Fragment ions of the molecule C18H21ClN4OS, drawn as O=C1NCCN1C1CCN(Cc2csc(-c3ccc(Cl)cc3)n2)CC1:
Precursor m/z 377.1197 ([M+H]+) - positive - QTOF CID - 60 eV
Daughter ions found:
70.9951 26
82.0655 6
110.9996 2
125.0707 8
138.0107 58
139.0870 9
173.0296 4
180.9881 9
207.9993 100
